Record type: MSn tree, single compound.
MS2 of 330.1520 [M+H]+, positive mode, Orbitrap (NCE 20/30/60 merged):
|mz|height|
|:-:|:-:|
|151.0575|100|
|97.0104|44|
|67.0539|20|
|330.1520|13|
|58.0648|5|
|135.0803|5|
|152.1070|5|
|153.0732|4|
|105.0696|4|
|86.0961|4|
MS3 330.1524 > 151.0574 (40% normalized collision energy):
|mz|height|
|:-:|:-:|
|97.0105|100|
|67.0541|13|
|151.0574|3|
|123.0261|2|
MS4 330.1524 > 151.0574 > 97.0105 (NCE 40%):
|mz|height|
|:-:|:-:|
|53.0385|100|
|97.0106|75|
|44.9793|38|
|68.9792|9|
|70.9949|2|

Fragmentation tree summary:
C19H24NO2S+ -(C10H13NO2)-> C9H11S+ -(C4H6)-> C5H5S+
Which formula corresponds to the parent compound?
C19H23NO2S
In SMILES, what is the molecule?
COc1cccc(CCNC(=O)C2(c3cccs3)CCCC2)c1
